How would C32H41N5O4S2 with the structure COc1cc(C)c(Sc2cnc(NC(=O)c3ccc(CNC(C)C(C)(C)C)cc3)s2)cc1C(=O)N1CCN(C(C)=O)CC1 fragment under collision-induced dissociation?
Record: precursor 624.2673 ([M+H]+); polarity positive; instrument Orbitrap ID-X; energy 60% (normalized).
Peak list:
* 71.073/56 (C4H9N+)
* 79.054/57 (C6H7+)
* 84.068/72 (C4H8N2+)
* 89.039/59 (C7H5+)
* 90.047/55 (C7H6+)
* 91.054/132 (C7H7+)
* 98.097/51 (C6H12N+)
* 105.034/171 (C7H5O+)
* 106.065/72 (C7H8N+)
* 109.065/44
* 113.071/181 (C5H9N2O+)
* 118.041/151 (C8H6O+)
* 119.049/999 (C8H7O+)
* 121.011/53 (C7H5S+)
* 123.026/49 (C7H7S+)
* 132.045/178 (C8H6NO+)
* 134.060/364 (C8H8NO+)
* 179.017/938 (C9H7O2S+)
* 218.154/106 (C14H20NO+)
* 239.107/203
